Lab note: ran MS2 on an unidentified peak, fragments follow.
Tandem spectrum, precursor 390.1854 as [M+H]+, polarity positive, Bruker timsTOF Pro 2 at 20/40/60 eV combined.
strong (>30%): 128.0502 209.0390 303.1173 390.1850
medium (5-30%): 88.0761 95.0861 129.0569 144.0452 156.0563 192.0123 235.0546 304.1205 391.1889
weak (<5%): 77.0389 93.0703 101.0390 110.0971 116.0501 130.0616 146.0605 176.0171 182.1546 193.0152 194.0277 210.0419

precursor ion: C20H28N3O3S+
formula: C20H27N3O3S
smiles: CC(NS(=O)(=O)c1cccc2cnccc12)C1(N2CCOCC2)CCCC1
name: N-{1-[1-(morpholin-4-yl)cyclopentyl]ethyl}isoquinoline-5-sulfonamide
